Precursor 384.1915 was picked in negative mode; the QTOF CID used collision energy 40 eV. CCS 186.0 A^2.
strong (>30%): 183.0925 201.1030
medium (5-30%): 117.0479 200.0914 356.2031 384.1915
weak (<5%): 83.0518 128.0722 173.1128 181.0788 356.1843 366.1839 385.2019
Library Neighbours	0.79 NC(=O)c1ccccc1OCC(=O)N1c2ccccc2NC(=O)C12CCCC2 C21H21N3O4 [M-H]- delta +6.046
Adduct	[M-H]-
Formula	C21H27N3O4
Precursor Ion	C21H26N3O4-
Fragments	356.2031 C20H26N3O3-; 201.1030 C12H13N2O-; 183.0925 C12H11N2-; 181.0788 C12H9N2-; 117.0479 C7H5N2-
Rdbe	10
Smiles	O=C(CN1CCOC2(CCOC2)C1)N1c2ccccc2NC(=O)C12CCCC2
